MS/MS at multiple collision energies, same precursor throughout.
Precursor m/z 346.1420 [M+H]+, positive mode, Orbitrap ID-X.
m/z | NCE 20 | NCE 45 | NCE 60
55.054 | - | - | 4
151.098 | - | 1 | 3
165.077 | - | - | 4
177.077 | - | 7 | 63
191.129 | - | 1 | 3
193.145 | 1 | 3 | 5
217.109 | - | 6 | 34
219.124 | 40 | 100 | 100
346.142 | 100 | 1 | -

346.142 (C17H21ClN5O+) dominates at low energy and 219.124 (C11H15N4O+) at high energy.
Fragments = 219.124 C11H15N4O+; 217.109 C11H13N4O+; 177.077 C8H9N4O+
Formula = C17H20ClN5O
Smiles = Cc1nc(N2CCCC2)nc(C)c1NC(=O)Nc1ccccc1Cl
